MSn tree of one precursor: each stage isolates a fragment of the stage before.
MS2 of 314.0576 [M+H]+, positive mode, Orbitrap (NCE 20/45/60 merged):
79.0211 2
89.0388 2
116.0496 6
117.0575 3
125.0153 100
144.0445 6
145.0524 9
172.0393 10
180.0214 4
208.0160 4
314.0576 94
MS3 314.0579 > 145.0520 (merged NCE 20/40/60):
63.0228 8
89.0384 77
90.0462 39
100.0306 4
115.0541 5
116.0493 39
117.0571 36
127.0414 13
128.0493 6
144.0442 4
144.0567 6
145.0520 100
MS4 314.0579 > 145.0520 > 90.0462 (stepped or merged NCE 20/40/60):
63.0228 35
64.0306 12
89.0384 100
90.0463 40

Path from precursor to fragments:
C17H13ClNO3+ -(C8H6ClO2)-> C9H7NO+ -(C2HNO)-> C7H6+
Write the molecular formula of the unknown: C17H12ClNO3. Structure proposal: O=C(OCc1ccc(Cl)cc1)c1cc(=O)[nH]c2ccccc12.
